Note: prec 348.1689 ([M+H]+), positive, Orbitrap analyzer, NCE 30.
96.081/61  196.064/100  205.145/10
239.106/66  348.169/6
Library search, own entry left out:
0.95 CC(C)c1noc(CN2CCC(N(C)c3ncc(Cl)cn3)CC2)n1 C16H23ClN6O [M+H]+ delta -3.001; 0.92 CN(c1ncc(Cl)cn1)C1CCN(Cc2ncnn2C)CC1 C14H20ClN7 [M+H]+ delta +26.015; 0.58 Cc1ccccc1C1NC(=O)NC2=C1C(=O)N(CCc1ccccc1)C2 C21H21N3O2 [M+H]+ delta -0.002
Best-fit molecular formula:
C16H22ClN7
Peak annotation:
239.106 C11H16ClN4+; 205.145 C11H17N4+; 196.064 C9H11ClN3+; 96.081 C6H10N+
Structure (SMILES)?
c1(N(C)C2CCN(Cc3nnc4n3CCC4)CC2)ncc(Cl)cn1
